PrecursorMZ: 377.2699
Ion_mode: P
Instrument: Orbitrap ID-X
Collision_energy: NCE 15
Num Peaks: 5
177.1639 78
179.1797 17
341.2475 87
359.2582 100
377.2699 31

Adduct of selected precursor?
[M+H-2H2O]+
Monoisotopic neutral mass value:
412.2825
What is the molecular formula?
C23H40O6
Likely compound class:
Prenol lipids / Diterpenoids
Output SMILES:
CC(=CC(C)CC(CO)CC(C)CC(C)C(C)O)C=C(CC(C)C(=O)O)C(=O)O
